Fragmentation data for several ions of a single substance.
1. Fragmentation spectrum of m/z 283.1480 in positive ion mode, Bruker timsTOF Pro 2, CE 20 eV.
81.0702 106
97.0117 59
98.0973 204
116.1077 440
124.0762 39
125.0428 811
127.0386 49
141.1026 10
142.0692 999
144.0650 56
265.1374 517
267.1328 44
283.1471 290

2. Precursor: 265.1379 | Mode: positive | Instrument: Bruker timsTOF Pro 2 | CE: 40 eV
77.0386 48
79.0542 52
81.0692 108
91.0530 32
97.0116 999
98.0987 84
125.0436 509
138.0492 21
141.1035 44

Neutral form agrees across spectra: 282.1407 from 283.1480 as [M+H]+; 282.1412 from 265.1379 as [M+H-H2O]+.
- Based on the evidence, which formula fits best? C14H22N2O2S
- Which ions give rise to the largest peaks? from the [M+H-H2O]+ precursor, 125.0436 C7H9S+; 97.0116 C5H5S+; 81.0692 C6H9+; 79.0542 C6H7+; 77.0386 C6H5+
- Report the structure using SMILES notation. CC(CNC(=O)NCC1CCC(O)C1)c1ccsc1
